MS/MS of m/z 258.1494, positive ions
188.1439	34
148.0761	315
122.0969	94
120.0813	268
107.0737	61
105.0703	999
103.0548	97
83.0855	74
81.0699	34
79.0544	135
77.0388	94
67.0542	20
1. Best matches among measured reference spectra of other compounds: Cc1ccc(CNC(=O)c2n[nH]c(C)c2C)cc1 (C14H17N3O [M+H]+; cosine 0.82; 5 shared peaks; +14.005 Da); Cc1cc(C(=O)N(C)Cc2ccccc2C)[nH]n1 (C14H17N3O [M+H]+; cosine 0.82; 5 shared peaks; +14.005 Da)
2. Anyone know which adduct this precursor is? [M+H-H2O]+
3. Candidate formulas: C16H21NO3 (+2.0 ppm), C13H22FNO4 (-2.2 ppm), C10H22N5O2P (+5.7 ppm), C11H21F4NO2 (+6.7 ppm), C14H18FN5 (-7.0 ppm); 9 CHNOPSFCl formulas within 10 ppm
4. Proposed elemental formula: C16H21NO3
5. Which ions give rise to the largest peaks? 148.0761 C9H10NO+, 120.0813 C8H10N+, 105.0703 C8H9+, 103.0548 C8H7+, 79.0544 C6H7+
6. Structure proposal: Cc1cccc(NC(=O)CC2(C(=O)O)CCCC2)c1C
7. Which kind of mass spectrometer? Bruker timsTOF Pro 2
8. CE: 40 eV
9. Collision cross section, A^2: 163.3
